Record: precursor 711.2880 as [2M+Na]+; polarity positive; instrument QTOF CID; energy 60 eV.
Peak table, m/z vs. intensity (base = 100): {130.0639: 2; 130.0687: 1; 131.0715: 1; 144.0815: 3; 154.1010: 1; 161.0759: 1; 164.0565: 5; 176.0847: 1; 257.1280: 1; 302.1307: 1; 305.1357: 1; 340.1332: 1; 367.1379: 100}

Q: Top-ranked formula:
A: C17H20N4O4
Q: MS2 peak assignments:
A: 367.1379 C17H20N4NaO4+, 144.0815 C10H10N+
Q: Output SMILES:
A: COc1ccc(C2(NC(=O)c3cn(C4COCC4O)nn3)CC2)cc1
